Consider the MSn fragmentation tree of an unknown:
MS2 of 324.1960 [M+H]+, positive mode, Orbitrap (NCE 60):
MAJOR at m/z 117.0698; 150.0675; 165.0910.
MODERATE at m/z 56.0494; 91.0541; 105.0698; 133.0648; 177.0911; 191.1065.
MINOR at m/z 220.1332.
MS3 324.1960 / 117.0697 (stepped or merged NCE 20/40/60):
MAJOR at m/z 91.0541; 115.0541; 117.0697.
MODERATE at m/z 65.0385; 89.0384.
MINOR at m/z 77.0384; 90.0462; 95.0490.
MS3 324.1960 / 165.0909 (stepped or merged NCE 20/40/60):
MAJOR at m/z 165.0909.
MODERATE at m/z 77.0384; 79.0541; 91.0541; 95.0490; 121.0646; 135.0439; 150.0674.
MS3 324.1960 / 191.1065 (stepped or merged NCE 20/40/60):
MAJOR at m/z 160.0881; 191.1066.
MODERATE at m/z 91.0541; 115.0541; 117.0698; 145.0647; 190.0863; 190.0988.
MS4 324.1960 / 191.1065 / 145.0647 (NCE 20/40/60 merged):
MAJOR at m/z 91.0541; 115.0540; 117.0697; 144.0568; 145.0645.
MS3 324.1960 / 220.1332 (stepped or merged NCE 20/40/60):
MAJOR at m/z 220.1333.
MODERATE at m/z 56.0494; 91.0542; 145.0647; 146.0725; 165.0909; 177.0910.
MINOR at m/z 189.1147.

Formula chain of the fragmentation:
C21H26NO2+, minus C12H17NO2 gives C9H9+
C21H26NO2+, minus C11H13N gives C10H13O2+
C21H26NO2+, minus C9H11N gives C12H15O2+, minus C2H6O gives C10H9O+
C21H26NO2+, minus C8H8 gives C13H18NO2+
Q: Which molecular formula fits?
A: C21H25NO2
Q: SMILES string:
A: COc1cc2c(cc1OC)C1CC(c3ccccc3)CCN1CC2
